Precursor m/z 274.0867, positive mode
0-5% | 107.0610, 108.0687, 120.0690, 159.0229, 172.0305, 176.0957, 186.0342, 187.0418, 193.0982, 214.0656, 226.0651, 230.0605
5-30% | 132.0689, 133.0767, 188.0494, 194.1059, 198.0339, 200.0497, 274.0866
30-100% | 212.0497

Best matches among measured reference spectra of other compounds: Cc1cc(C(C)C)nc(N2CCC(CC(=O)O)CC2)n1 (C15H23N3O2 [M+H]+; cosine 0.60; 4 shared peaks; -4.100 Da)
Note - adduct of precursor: [M+H]+
Q: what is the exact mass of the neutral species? 273.0783
Best-fit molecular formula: C10H15N3O4S
Annotate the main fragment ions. 212.0497 C8H10N3O2S+, 194.1059 C10H14N2O2+, 133.0767 C8H9N2+
Connectivity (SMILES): CN(c1ccc(S(N)(=O)=O)cn1)C1COCC1O
MS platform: Bruker timsTOF Pro 2
CE: 40 eV
